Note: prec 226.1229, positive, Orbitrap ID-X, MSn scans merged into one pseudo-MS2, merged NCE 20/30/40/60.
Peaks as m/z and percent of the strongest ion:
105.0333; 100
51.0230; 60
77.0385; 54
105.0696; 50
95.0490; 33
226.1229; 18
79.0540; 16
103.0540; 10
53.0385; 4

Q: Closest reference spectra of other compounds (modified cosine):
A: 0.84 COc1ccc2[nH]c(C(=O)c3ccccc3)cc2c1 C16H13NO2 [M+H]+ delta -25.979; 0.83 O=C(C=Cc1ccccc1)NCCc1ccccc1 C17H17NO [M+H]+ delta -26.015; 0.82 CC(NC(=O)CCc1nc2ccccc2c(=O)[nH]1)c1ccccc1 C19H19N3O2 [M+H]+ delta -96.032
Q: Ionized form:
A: [M+H]+
Q: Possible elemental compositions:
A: C7H17ClFN5 (-0.1 ppm), C15H15NO (+1.2 ppm), C5H13F2N7O (+2.9 ppm), C12H16FNO2 (-3.9 ppm), C7H19N3O3S (+4.0 ppm)
Q: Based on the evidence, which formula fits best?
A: C15H15NO
Q: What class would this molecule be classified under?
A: Benzene and substituted derivatives
Q: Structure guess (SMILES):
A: O=C(NCCc1ccccc1)c1ccccc1
Q: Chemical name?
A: N-phenethylbenzamide
